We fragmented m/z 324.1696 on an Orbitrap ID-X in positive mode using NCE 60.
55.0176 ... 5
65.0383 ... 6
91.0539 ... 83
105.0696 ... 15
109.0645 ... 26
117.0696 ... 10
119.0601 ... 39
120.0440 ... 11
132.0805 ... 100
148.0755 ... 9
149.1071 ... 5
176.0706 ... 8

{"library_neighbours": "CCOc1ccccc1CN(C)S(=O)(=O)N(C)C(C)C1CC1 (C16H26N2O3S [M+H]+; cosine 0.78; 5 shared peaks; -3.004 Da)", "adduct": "[M+H]+", "formula": "C19H21N3O2", "groups": "amide; benzene ring", "name": "4-{2-[1-(4-methylphenyl)ethylidene]hydrazino}-4-oxo-N-phenylbutanamide", "smiles": "N(NC(=O)CCC(=O)Nc1ccccc1)=C(C)c1ccc(C)cc1"}
